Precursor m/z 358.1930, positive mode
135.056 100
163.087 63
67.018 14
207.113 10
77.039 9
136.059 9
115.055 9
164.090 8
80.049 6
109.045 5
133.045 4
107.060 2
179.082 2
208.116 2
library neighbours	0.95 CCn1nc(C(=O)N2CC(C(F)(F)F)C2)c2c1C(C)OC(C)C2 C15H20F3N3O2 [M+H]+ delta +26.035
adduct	[M+H]+
formula	C20H24FN3O2
diagnostic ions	109.045 = fluorobenzyl, 77.039 = phenyl
rdbe	10
groups	amide; benzene ring; pyrazole; aryl fluoride
smiles	CCn1nc(C(=O)NC2(c3ccccc3F)CC2)c2c1C(C)OC(C)C2
instrument	Bruker timsTOF Pro 2
collision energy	60 eV
ccs	188.3
